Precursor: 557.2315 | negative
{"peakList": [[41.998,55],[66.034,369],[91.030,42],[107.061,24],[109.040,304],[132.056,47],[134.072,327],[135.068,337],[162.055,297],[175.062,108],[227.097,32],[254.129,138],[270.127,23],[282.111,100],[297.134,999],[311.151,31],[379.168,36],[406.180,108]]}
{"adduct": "[M-H]-", "formula": "C30H31FN6O4", "fragments": "297.134 C16H17N4O2-, 162.055 C9H8NO2-, 134.072 C7H8N3-, 109.040 C5H5N2O-, 66.034 C4H4N-", "diagnostic_ions": "41.998 = cyanate", "smiles": "COc1c(C)cc(NC(=O)c2nn(Cc3ccc(F)cc3)c3c2CN(C(=O)c2ccc[nH]2)CC3(C)C(N)=O)cc1C", "instrument": "Orbitrap ID-X", "collision_energy": "60% (normalized)"}
